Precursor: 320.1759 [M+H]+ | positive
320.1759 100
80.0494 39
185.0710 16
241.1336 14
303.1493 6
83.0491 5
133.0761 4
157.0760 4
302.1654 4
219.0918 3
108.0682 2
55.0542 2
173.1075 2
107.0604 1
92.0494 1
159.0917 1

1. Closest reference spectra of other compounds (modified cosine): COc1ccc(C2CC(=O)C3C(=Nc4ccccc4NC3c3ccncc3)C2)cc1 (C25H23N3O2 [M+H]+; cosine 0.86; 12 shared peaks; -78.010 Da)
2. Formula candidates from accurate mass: C20H21N3O (+0.5 ppm), C8H24F2N7O2P (-3.4 ppm), C9H24ClF2N7O (-4.0 ppm); 11 CHNOPSFCl formulas within 5 ppm
3. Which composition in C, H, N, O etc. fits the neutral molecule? C20H21N3O
4. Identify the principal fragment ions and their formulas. 241.1336 C15H17N2O+; 185.0710 C11H9N2O+; 80.0494 C5H6N+
5. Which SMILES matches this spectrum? CC1(C)CC(=O)C2=C(C1)Nc1ccccc1NC2c1ccccn1
6. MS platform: Orbitrap ID-X, MSn scans merged into one pseudo-MS2
7. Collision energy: merged NCE 15/20/40/60
